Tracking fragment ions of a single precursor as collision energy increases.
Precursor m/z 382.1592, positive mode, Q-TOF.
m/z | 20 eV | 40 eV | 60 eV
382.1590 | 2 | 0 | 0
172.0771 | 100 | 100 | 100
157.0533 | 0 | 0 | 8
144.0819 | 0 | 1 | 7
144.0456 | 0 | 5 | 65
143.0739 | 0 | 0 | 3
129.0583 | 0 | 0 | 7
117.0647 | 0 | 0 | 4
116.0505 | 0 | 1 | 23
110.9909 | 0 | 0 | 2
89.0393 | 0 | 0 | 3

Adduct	[M+H]+
Fragments	172.0771 C11H10NO+, 144.0456 C9H6NO+, 116.0505 C8H6N+
Formula	C21H23N3O2S
Smiles	CCn1cc(C(=O)N2CCC(NC(=O)c3ccsc3)CC2)c2ccccc21
